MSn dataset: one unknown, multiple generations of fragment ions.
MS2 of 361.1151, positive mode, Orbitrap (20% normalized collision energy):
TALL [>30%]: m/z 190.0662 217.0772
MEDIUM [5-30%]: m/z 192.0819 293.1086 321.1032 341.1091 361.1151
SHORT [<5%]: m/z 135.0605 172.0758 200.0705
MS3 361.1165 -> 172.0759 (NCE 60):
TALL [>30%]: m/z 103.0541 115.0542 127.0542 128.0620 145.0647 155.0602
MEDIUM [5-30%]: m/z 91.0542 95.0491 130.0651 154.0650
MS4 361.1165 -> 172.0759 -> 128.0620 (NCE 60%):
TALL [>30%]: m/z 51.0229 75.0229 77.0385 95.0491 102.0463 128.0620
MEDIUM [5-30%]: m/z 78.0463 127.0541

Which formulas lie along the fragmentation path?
C19H16F3N2O2+ -(C8H6F3NO)-> C11H10NO+ -(CH2NO)-> C10H8+
Question: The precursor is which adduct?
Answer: [M+H]+
Question: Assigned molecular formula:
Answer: C19H15F3N2O2
Question: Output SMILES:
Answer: O=C(NCCc1coc(-c2ccc(F)cc2)n1)C(F)(F)c1ccccc1
